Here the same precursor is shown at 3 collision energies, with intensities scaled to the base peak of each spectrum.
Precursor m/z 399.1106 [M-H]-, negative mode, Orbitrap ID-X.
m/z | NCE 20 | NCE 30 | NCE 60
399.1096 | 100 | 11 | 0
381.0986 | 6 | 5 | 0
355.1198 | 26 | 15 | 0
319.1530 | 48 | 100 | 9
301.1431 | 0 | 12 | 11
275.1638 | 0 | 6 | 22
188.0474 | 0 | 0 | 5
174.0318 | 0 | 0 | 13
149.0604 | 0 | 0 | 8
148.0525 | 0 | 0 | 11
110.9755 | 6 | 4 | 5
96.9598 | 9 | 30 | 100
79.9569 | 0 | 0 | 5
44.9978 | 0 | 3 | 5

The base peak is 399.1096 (C18H23O8S-) when the collision energy is low and 96.9598 (HO4S-) when it is high.
1. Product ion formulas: 355.1198 C17H23O6S-; 319.1530 C18H23O5-; 301.1431 C18H21O4-; 275.1638 C17H23O3-; 96.9598 HO4S-
2. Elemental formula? C18H24O8S
3. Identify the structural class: Organic acids and derivatives / Organic sulfuric acids and derivatives
4. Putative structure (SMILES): CC1CCCC(O)CCCC=Cc2cc(OS(=O)(=O)O)cc(O)c2C(=O)O1
